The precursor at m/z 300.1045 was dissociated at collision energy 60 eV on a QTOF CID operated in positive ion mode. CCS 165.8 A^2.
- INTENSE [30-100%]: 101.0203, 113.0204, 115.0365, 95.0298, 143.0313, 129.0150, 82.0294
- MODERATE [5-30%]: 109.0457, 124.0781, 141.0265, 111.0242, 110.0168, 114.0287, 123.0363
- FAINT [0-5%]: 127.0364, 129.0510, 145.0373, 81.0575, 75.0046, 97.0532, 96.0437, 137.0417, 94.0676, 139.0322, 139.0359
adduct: [M+H]+
neutral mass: 299.0969
candidate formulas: C14H15F2NO4 (+1.0 ppm), C12H17F4NOS (+1.8 ppm), C17H14FNO3 (+4.9 ppm), C12H20F3NS2 (-5.7 ppm), C11H23Cl2N3S (-5.9 ppm); 38 CHNOPSFCl formulas within 10 ppm
formula: C14H15F2NO4
groups: carboxylic acid; amide; benzene ring; aryl fluoride
smiles: O=C(CCCOc1ccc(F)cc1F)NC1(C(=O)O)CC1
